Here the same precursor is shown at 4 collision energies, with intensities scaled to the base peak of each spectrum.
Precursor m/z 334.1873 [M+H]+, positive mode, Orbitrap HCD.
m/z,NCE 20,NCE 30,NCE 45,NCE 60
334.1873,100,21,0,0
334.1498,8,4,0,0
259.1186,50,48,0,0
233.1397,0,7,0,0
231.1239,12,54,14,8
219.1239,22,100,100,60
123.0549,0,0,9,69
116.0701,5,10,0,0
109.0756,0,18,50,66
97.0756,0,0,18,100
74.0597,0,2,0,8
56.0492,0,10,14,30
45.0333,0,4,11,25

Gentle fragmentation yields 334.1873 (C16H24N5O3+) as the main ion, while stronger fragmentation makes 97.0756 (C5H9N2+) the main ion.
1. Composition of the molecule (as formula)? C16H23N5O3
2. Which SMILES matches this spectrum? CCc1cc(=O)n(CC(=O)NCCOC)c(-n2nc(C)cc2C)n1
3. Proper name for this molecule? 2-(2-(3,5-dimethyl-1H-pyrazol-1-yl)-4-ethyl-6-oxopyrimidin-1(6H)-yl)-N-(2-methoxyethyl)acetamide
